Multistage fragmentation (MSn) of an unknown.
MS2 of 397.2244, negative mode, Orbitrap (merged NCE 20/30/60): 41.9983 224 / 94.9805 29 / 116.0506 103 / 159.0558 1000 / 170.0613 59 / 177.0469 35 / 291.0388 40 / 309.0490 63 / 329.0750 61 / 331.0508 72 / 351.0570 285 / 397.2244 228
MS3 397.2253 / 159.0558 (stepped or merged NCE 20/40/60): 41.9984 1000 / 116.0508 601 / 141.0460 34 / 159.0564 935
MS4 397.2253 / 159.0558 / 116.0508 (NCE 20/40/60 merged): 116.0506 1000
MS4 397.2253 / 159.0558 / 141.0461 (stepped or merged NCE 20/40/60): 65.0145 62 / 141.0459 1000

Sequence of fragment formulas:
C22H29N4O3-, minus C13H22N2O2 gives C9H7N2O-, minus CHNO gives C8H6N-
C22H29N4O3-, minus C13H22N2O2 gives C9H7N2O-, minus H2O gives C9H5N2-
{"adduct": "[M-H]-", "formula": "C22H30N4O3", "smiles": "c1cccc2cc(C(=O)NCCC(=O)N3CCC(N4CCC(C)(O)C4)CC3)[nH]c12"}
